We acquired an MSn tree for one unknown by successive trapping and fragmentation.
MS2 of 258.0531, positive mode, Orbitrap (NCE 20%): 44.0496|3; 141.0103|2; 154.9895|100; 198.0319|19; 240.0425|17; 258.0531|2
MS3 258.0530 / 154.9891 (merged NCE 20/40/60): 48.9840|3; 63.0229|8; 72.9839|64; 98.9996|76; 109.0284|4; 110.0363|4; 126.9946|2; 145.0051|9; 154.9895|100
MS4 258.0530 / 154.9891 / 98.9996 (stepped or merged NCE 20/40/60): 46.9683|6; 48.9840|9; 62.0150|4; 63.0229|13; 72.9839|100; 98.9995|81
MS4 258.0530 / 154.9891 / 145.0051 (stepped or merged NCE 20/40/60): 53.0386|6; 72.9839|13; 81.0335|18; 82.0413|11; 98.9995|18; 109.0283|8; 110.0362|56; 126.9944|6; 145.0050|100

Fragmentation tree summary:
C11H13ClNO4+, minus C4H9NO2 gives C7H4ClO2+, minus C2O2 gives C5H4Cl+
1. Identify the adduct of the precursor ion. [M+H]+
2. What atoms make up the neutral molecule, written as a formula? C11H12ClNO4
3. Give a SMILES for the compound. CN(CCC(=O)O)C(=O)c1cc(O)ccc1Cl
